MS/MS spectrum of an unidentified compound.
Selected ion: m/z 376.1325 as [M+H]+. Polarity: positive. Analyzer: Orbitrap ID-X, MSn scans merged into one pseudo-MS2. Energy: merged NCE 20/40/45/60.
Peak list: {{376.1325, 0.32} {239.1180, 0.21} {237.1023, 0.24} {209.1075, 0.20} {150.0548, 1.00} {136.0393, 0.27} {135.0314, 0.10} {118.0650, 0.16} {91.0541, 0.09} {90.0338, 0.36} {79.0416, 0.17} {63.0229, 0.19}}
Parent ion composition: C18H22N3O4S+. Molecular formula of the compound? C18H21N3O4S. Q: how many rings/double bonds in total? 10. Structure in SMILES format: CCNS(=O)(=O)c1ccc2c(c1)N(C(=O)Cc1ccc(OC)cn1)CC2.
